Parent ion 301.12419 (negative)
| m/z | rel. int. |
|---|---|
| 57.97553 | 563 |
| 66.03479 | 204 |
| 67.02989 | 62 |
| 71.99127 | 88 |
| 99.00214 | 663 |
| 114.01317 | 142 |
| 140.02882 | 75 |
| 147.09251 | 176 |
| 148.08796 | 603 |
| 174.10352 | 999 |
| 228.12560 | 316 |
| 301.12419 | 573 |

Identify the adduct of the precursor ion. [M-H]-
What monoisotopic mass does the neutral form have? 302.1314
What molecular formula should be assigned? C14H18N6S
Write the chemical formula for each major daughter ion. 174.10352 C10H12N3-; 148.08796 C8H10N3-; 147.09251 C9H11N2-; 140.02882 C5H6N3S-; 114.01317 C3H4N3S-; 99.00214 C3H3N2S-; 67.02989 C3H3N2-
Functional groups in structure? pyrimidine
Enter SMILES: Cc1cc(NC2CN(c3nnc(C)s3)C2)nc(C2CC2)n1
Instrument: Orbitrap ID-X, MSn scans merged into one pseudo-MS2
Collision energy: merged NCE 20/30/40/60
